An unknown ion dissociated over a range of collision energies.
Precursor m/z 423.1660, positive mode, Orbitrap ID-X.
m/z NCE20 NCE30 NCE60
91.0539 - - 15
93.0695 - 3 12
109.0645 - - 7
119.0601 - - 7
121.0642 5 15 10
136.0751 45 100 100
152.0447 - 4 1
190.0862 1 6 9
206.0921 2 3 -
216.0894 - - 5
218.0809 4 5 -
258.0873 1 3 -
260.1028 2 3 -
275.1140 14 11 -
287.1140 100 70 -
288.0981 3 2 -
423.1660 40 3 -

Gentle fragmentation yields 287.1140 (C14H15N4O3+) as the main ion, while stronger fragmentation makes 136.0751 (C8H10NO+) the main ion.
1. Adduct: [M+H]+
2. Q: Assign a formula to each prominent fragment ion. 287.1140 C14H15N4O3+, 275.1140 C13H15N4O3+, 136.0751 C8H10NO+, 121.0642 C8H9O+, 93.0695 C7H9+, 91.0539 C7H7+
3. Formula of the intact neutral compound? C22H22N4O5
4. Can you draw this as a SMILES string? COc1ccc(N2CC(c3nnc(NC(=O)COc4ccc(C)cc4)o3)CC2=O)cc1
5. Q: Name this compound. N-{5-[1-(4-methoxyphenyl)-5-oxopyrrolidin-3-yl]-1,3,4-oxadiazol-2-yl}-2-(4-methylphenoxy)acetamide
